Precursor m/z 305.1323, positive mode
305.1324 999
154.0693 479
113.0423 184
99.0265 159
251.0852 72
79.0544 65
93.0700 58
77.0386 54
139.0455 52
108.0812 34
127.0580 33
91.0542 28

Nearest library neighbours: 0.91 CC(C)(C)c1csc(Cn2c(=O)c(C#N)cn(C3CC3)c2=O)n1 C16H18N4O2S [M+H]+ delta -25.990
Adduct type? [M+H]+
Neutral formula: C16H20N2O2S
Formula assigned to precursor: C16H21N2O2S+
Exercise: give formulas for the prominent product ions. 251.0852 C12H15N2O2S+, 154.0693 C8H12NS+, 93.0700 C7H9+, 79.0544 C6H7+, 77.0386 C6H5+
Structure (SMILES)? CC(C)(C)c1csc(CN2C(=O)C3CC=CCC3C2=O)n1
State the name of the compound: 2-[(4-tert-butyl-1,3-thiazol-2-yl)methyl]-2,3,3a,4,7,7a-hexahydro-1H-isoindole-1,3-dione
Instrument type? Bruker timsTOF Pro 2
Energy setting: stepped 20/40/60 eV
CCS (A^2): 168.7
